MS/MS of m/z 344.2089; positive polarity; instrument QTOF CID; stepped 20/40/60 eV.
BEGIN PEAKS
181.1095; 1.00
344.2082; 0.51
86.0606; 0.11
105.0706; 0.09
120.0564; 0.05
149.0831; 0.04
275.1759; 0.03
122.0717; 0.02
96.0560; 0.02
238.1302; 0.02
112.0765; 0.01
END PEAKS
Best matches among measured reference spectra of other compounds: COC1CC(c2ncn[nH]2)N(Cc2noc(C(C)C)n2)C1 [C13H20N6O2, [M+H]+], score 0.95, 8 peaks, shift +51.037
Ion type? [M+H]+
What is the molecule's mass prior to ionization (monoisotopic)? 343.2008
Formula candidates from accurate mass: C13H28F3N5S (-0.4 ppm), C15H26FN5O3 (-1.0 ppm), C18H25N5O2 (+2.3 ppm), C16H30N3O3P (-2.5 ppm), C13H31FN3O4P (-5.8 ppm); 28 CHNOPSFCl formulas within 10 ppm
Deduce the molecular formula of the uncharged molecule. C18H25N5O2
What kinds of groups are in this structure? amide; methoxy; tertiary amine; benzene ring; pyrrolidine
Putative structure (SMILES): COC1CC(c2ncn[nH]2)N(CC(=O)N(C)Cc2ccccc2C)C1
